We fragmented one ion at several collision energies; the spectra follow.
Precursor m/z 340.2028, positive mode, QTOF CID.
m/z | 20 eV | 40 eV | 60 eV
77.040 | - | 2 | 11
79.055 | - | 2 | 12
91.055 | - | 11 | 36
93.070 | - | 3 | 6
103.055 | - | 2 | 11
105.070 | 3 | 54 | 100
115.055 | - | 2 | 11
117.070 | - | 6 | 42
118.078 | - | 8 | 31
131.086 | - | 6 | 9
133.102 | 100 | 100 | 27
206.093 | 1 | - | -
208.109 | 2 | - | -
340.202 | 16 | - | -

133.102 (C10H13+) rules the low-energy spectrum, and 105.070 (C8H9+) rules the high-energy one.
Q: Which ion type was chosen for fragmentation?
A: [M+H]+
Q: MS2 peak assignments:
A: 133.102 C10H13+, 118.078 C9H10+, 117.070 C9H9+, 115.055 C9H7+, 105.070 C8H9+, 103.055 C8H7+, 91.055 C7H7+, 79.055 C6H7+
Q: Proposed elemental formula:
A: C20H25N3O2
Q: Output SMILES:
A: c1cc(C(C)C)ccc1CN1CCN(C(=O)c2cc[nH]c(=O)c2)CC1
